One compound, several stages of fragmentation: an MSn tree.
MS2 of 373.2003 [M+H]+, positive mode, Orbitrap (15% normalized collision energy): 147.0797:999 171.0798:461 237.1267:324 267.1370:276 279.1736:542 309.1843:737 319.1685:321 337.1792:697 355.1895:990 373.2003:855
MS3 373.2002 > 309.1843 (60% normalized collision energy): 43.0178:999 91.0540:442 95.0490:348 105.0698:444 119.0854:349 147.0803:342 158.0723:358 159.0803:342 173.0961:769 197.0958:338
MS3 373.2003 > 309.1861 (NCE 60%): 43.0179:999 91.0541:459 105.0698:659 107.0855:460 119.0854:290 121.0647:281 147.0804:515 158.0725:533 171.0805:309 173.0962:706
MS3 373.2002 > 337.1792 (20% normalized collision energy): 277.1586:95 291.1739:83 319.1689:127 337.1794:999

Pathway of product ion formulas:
C22H29O5+ -(CH4O3)-> C21H25O2+
C22H29O5+ -(CH4O3)-> C21H25O2+
C22H29O5+ -(H4O2)-> C22H25O3+
Neutral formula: C22H28O5. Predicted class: Steroids and steroid derivatives / Hydroxysteroids. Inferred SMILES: CC1CC2C3CCC4=CC(=O)C=CC4(C)C3C(=O)CC2(C)C1(O)C(=O)CO. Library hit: meprednisone.
